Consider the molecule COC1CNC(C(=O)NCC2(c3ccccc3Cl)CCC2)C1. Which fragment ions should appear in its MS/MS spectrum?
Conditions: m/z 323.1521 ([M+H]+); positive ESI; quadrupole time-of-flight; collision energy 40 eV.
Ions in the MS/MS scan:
+++ (>30%): 100.076, 125.016
++ (5-30%): 68.050, 179.062
+ (<5%): 196.088
CCS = 169.0
